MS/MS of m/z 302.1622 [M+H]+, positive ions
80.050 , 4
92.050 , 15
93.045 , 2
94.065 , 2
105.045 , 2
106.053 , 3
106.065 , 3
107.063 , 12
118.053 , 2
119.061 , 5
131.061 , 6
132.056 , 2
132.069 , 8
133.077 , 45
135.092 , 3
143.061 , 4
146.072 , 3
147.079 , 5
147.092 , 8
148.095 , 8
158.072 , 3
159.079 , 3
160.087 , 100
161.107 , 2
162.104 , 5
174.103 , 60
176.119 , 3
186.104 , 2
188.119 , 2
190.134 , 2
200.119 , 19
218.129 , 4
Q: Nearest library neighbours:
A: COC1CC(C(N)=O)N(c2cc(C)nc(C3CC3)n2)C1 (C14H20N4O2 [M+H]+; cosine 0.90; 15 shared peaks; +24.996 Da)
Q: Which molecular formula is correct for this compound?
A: C15H19N5O2
Q: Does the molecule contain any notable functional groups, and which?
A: alcohol; pyrrolidine; pyrimidine
Q: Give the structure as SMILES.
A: Cc1cc(N2CC(O)CC2c2nc(C)no2)nc(C2CC2)n1
Q: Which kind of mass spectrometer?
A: Bruker timsTOF Pro 2
Q: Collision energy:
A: 60 eV
Q: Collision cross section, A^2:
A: 171.5
